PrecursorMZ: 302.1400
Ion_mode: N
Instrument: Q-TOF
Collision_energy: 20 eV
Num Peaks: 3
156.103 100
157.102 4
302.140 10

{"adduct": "[M-H]-", "candidate_formulas": "C9H23ClFN5O3 (-0.2 ppm), C17H21NO4 (+0.7 ppm), C12H22ClN5O2 (+3.5 ppm), C12H21F4NO3 (+5.0 ppm), C7H23Cl2N9 (+6.4 ppm); 23 CHNOPSFCl formulas within 10 ppm", "formula": "C17H21NO4", "smiles": "O=C(O)CCC1CCCN(C(=O)C2COc3ccccc32)C1"}
